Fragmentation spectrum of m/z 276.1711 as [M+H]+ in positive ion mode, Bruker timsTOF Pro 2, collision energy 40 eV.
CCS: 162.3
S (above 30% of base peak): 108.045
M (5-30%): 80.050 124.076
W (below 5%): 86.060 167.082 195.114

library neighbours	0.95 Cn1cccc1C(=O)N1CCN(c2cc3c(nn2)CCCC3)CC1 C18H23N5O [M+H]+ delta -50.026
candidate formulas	C15H21N3O2 (+1.6 ppm), C10H22ClN7 (+4.7 ppm), C8H18FN9O (+7.2 ppm); 8 CHNOPSFCl formulas within 10 ppm
formula	C15H21N3O2
smiles	Cn1cccc1C(=O)N1CCC(N2CCCC2=O)CC1
